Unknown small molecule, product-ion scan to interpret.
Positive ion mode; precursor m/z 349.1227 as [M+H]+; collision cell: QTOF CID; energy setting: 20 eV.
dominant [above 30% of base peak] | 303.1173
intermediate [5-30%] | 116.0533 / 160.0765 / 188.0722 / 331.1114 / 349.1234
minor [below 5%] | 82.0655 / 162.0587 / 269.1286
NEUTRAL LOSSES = H2O (water) to 331.1114; CH2O2 (formic acid (or H2O + CO)) to 303.1173
FORMULA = C17H20N2O4S
GROUPS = carboxylic acid; amide; lactam; thioether; benzene ring
SMILES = CN1C(=O)CC(C(=O)NC2(C(=O)O)CCSCC2)c2ccccc21
